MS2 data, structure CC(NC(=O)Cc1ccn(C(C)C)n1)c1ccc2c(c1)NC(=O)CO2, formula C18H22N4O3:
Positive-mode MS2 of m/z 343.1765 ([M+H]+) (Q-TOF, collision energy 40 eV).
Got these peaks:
81.0445	2	C4H5N2+
91.0543	5	C7H7+
103.0541	3	C8H7+
106.0656	6	C7H8N+
119.0494	9	C8H7O+
120.0810	6	C8H10N+
123.0920	8	C7H11N2+
131.0495	4	C9H7O+
134.0600	3	C8H8NO+
148.0762	23	C9H10NO+
151.0871	4	C8H11N2O+
176.0712	100	C10H10NO2+
